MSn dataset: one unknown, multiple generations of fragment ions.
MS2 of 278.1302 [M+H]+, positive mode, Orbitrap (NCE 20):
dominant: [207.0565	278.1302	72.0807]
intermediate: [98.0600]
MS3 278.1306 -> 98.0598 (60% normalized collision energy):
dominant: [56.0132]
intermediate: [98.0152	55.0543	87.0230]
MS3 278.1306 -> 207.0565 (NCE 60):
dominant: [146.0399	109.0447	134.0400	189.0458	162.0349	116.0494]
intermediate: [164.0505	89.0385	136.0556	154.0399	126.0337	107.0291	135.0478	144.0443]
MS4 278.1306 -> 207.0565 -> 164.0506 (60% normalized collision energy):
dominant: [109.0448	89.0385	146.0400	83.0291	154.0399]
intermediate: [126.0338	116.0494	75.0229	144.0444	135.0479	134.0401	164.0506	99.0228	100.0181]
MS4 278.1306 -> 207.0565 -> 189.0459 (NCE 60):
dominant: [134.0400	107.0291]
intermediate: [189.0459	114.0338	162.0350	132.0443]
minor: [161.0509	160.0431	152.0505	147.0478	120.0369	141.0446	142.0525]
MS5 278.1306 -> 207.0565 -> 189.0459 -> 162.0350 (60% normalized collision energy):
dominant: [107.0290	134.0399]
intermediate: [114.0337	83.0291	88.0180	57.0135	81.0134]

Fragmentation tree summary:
C14H17FN3O2+ -(C9H9FN2O)-> C5H8NO+
C14H17FN3O2+ -(C4H9N)-> C10H8FN2O2+ -(CHNO)-> C9H7FNO+
C14H17FN3O2+ -(C4H9N)-> C10H8FN2O2+ -(H2O)-> C10H6FN2O+ -(CHN)-> C9H5FNO+
Question: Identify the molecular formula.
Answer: C14H16FN3O2
Question: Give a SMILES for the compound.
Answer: O=C1NCCc2c1ccc(NC(=O)N1CCCC1)c2F
